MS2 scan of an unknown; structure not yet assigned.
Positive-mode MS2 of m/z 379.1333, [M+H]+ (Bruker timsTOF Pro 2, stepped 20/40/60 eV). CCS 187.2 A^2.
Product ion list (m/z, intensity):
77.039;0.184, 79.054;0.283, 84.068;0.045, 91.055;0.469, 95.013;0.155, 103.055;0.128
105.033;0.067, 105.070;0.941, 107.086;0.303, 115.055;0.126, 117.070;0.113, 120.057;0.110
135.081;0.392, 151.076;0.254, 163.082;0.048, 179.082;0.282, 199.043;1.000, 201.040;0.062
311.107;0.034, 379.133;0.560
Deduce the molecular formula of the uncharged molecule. C18H22N2O5S
Putative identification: 1-(furan-2-carbonyl)-4-(4-methoxy-2,3-dimethylbenzenesulfonyl)piperazine
Putative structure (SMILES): COc1ccc(S(=O)(=O)N2CCN(C(=O)c3ccco3)CC2)c(C)c1C
